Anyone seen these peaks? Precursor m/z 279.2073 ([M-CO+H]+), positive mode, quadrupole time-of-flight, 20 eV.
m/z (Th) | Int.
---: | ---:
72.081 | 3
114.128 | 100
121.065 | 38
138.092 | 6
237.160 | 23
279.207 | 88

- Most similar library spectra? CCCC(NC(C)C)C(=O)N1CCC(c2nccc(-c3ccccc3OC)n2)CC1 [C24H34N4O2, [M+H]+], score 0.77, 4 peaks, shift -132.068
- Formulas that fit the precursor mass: C17H26N2O3 (+1.9 ppm), C16H31ClO3 (-4.0 ppm), C12H27ClN6O (+4.7 ppm), C17H29ClF2 (+7.7 ppm), C14H30N2O3S (-9.1 ppm); 15 CHNOPSFCl formulas within 10 ppm
- Formula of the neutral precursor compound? C17H26N2O3
- Anyone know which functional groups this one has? amide, methoxy, primary amine, benzene ring, piperidine
- Structure, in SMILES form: COc1cc(CCC(=O)N2CCC(N)CC2C)cc(OC)c1
